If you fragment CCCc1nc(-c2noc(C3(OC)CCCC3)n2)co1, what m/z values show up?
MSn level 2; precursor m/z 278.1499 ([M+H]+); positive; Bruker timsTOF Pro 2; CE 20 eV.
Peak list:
99.081 100 C6H11O+
246.124 36 C13H16N3O2+
95.049 19 C6H7O+
152.082 14 C7H10N3O+
67.055 7 C5H7+
